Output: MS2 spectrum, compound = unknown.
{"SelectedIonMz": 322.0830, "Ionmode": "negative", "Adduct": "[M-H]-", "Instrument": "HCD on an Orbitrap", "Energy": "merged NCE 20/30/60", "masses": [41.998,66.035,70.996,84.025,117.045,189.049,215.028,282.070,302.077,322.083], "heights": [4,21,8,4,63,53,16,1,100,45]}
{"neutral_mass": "323.0904", "precursor_ion": "C15H14F2N3OS-", "fragments": "302.077 C15H13FN3OS-; 189.049 C10H9N2S-; 117.045 C7H5N2-", "neutral_losses": "FH (hydrogen fluoride) to 302.077", "diagnostic_ions": "41.998 = cyanate", "formula": "C15H15F2N3OS", "rdbe": "9", "groups": "urea, benzene ring, pyrrolidine, thiazole", "smiles": "Cc1csc(-c2ccc(NC(=O)N3CCC(F)(F)C3)cc2)n1"}
